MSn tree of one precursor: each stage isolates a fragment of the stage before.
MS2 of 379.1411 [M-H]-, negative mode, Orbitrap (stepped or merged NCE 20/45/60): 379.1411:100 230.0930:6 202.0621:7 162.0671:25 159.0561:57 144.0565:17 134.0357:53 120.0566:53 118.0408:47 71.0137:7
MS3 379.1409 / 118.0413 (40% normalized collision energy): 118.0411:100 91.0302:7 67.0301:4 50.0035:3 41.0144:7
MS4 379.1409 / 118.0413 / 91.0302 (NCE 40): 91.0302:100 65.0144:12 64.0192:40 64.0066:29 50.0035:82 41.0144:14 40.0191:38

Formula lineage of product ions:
C20H19N4O4-, minus C14H15NO4 gives C6H4N3-, minus CHN gives C5H3N2-
Elemental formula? C20H20N4O4. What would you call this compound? 1-(2-methoxyphenyl)-4-{2-oxo-1H,2H,3H,4H,5H-pyrido[3,4-b][1,4]diazepine-5-carbonyl}pyrrolidin-2-one. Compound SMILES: COc1ccccc1N1CC(C(=O)N2CCC(=O)Nc3ccncc32)CC1=O.
